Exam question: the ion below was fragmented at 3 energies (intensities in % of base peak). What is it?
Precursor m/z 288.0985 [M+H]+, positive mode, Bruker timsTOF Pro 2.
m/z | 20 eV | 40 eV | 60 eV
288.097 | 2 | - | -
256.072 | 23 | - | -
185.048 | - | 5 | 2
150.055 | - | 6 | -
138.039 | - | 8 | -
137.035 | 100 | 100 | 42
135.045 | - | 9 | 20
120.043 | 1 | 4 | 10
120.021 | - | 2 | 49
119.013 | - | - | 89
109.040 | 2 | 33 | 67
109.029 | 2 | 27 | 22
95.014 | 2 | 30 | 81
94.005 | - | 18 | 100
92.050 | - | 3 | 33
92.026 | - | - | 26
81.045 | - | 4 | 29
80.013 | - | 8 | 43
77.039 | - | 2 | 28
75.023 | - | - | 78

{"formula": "C14H13N3O4", "smiles": "COC(=O)c1cccc(NC(=O)c2ccc(=O)n(C)n2)c1"}
